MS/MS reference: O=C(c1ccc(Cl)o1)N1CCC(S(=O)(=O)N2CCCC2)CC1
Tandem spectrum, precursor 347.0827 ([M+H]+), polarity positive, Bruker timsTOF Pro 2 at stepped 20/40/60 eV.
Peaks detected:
strong (>30%): 128.9744 [C5H2ClO2+] 212.0480 [C10H11ClNO2+]
medium (5-30%): 72.9847 [C3H2Cl+] 158.0009 [C6H5ClNO2+] 347.0835 [C14H20ClN2O4S+]
weak (<5%): 84.0816 [C5H10N+]
Ion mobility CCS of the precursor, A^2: 176.0
